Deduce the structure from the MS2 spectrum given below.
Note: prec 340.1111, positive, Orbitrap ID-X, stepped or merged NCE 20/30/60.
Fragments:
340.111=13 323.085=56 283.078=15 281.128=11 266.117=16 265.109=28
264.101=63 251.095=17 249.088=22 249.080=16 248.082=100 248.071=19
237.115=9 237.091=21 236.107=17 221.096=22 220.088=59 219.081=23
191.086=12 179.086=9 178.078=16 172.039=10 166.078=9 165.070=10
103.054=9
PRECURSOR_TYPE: [M+H]+. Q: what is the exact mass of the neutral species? 339.1041. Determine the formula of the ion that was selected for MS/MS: C18H18N3O2S+. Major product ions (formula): 323.085 C18H15N2O2S+; 265.109 C17H15NO2+; 264.101 C17H14NO2+; 248.071 C16H10NO2+; 237.091 C16H13O2+; 221.096 C16H13O+; 220.088 C16H12O+; 219.081 C16H11O+. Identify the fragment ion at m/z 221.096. C16H13O+. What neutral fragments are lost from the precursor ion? H3N (ammonia) to 323.085. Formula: C18H17N3O2S. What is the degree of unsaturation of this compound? 12. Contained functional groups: methoxy; benzene ring; furan. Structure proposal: COc1cc2c(-c3ccccc3)c(C)oc2cc1C=NNC(N)=S.
